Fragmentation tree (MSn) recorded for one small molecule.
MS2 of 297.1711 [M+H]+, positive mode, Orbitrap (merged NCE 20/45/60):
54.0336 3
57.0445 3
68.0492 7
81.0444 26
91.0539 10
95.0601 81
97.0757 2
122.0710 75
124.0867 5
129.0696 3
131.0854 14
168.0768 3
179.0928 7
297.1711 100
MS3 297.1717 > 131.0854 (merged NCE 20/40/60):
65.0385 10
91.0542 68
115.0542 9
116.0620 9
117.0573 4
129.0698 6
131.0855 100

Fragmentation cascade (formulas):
C17H21N4O+ -(C7H10N4O)-> C10H11+
{"formula": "C17H20N4O", "smiles": "CNc1nc(C)cc(C(=O)N2CCC(c3ccccc3)C2)n1"}
